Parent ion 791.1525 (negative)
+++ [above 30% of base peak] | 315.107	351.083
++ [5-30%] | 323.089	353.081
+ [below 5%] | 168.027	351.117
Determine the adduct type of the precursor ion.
[2M-H]-
What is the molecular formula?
C17H15ClF2N4O3
Peak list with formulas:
351.083 C16H14ClF2N4O-, 168.027 C8H4F2NO-
Top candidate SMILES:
O=C(NC(C(=O)O)c1cc(F)ccc1F)c1nc(N2CCCC2)ncc1Cl
Best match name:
2-{[5-chloro-2-(pyrrolidin-1-yl)pyrimidin-4-yl]formamido}-2-(2,5-difluorophenyl)acetic acid
Which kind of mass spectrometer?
Bruker timsTOF Pro 2
Which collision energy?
40 eV
CCS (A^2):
259.6
